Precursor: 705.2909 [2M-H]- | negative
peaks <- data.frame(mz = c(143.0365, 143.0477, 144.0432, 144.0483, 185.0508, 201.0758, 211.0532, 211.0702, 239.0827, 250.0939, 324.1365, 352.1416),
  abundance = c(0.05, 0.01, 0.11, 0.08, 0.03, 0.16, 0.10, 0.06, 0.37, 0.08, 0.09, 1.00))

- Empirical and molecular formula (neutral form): C18H19N5O3
- Assigned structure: COC1CN(C(=O)c2cc(O)nc3ccccc23)CC1c1cn(C)nn1
- Instrument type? Bruker timsTOF Pro 2
- CE: 60 eV
- CCS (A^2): 245.2
